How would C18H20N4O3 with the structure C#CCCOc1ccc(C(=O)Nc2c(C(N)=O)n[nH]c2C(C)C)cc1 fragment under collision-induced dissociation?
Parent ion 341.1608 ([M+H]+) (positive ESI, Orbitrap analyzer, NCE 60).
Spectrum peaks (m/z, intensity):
121.028 | 100;
53.038 | 19;
196.072 | 16;
121.039 | 13;
111.044 | 12;
65.038 | 6;
173.060 | 5;
178.061 | 4
